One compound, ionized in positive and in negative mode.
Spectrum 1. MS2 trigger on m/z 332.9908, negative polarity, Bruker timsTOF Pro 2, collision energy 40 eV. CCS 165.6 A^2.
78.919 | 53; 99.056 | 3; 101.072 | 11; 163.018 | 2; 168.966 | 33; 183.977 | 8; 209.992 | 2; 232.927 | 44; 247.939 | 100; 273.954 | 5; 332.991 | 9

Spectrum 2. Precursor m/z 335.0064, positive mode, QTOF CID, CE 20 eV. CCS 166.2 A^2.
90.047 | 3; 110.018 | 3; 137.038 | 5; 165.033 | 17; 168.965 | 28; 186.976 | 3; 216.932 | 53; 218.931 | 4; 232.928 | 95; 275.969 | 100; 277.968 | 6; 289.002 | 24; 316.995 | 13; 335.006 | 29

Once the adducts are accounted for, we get 333.9981 from 332.9908 as [M-H]-, 333.9991 from 335.0064 as [M+H]+.
Q: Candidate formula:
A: C11H15BrN2O3S
Q: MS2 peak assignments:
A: from the [M-H]- precursor, 247.939 C7H7BrNO2S-; 232.927 C7H6BrO2S-; 168.966 C7H6Br-; 101.072 C4H9N2O-; 78.919 Br-
Q: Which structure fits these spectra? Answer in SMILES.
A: CNC(=O)C(C)NS(=O)(=O)c1ccc(Br)cc1C
